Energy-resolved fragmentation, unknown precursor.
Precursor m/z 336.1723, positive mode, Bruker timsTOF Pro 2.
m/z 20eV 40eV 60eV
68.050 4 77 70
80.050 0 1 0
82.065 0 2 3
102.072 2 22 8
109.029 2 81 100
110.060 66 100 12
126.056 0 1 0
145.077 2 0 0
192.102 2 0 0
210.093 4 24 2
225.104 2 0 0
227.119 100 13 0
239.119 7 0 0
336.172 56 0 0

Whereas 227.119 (C11H16FN2O2+) is the most intense fragment under gentle conditions, 109.029 (C6H5O2+) prevails under harsh ones.
Question: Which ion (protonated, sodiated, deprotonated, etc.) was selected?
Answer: [M+H]+
Question: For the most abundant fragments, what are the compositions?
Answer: 227.119 C11H16FN2O2+, 210.093 C11H13FNO2+, 110.060 C6H8NO+, 109.029 C6H5O2+, 102.072 C5H9FN+, 68.050 C4H6N+
Question: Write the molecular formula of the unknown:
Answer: C17H22FN3O3
Question: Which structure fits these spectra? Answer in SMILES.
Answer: Cc1noc(C)c1CN1CC(F)CC1CNC(=O)c1ccoc1C
